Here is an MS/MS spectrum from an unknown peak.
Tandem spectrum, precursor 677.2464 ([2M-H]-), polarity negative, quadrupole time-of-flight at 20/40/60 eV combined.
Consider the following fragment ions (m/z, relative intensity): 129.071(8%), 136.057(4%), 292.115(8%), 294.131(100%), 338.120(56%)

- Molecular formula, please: C20H18FNO3
- Give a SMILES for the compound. Cc1cc(C(NC(=O)C2C3Cc4ccccc4C32)C(=O)O)ccc1F
